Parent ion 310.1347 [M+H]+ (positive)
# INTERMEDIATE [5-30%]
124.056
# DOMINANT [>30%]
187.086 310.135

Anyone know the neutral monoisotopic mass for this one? 309.1277
Formula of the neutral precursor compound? C18H16FN3O
Interpreted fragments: 187.086 C11H11N2O+, 124.056 C7H7FN+
SMILES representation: c1ccc2nc(C3CC(=O)N(c4ccc(F)cc4)C3)n(C)c2c1
Which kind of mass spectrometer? Orbitrap ID-X
CE: NCE 20%
